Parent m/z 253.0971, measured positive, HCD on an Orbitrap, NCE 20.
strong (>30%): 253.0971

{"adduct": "[M+H]+", "neutral_mass": "252.0899", "formula": "C15H12N2O2"}
